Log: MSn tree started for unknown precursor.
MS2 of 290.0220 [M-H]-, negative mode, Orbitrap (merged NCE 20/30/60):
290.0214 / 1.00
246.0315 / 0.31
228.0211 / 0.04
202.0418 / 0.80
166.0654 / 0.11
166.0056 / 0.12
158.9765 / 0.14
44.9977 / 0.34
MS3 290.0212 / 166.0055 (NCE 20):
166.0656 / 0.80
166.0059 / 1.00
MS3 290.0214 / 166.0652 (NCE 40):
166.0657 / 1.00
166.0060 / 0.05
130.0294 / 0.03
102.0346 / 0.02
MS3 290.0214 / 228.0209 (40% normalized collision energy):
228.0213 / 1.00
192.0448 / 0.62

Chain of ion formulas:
C14H9ClNO4-, minus C2HClO4 gives C12H8N-
C14H9ClNO4-, minus CH2O3 gives C13H7ClNO-
FORMULA: C14H10ClNO4
SMILES: O=C(O)c1ccccc1Nc1cc(Cl)ccc1C(=O)O
NAME: Lobenzarit
